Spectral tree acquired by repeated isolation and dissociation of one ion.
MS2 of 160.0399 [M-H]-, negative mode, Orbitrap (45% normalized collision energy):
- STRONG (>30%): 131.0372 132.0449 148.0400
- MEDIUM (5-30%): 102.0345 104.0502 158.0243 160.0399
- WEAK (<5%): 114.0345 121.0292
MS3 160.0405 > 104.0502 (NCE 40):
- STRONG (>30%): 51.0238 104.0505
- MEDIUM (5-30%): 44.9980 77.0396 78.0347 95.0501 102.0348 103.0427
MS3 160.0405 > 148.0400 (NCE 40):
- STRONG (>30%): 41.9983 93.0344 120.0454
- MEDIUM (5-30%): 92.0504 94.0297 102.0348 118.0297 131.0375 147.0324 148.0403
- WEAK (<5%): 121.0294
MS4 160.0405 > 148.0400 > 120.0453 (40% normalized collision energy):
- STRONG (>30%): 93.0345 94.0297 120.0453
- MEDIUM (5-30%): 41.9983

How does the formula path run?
C9H6NO2- -(C2O2)-> C7H6N-
C9H6NO2- -(C)-> C8H6NO2- -(CO)-> C7H6NO-
What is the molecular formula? C9H7NO2
Chemical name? 4-hydroxy-1H-indole-3-carbaldehyde
Structure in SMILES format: O=Cc1c[nH]c2cccc(O)c12
Known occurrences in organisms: Arabidopsis thaliana
